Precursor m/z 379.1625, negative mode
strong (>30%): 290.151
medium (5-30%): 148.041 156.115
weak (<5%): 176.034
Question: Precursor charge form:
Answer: [M+HCOO]-
Question: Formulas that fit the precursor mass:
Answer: C16H22N4O4 (+0.6 ppm), C12H26F3N2O3P (+2.9 ppm), C10H24F2N4O6 (-6.3 ppm), C15H25F2N2O2P (+6.4 ppm), C16H22F4N2O (-7.6 ppm); 33 CHNOPSFCl formulas within 10 ppm
Question: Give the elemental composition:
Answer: C16H22N4O4
Question: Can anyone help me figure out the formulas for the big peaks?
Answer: 290.151 C15H20N3O3-, 176.034 C9H6NO3-, 156.115 C7H14N3O-, 148.041 C8H6NO2-
Question: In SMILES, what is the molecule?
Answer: NC(=O)NCC1CCCN(C(=O)NCc2ccc3c(c2)OCO3)C1
Question: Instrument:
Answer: Bruker timsTOF Pro 2
Question: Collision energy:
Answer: 40 eV
Question: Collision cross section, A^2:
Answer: 189.6
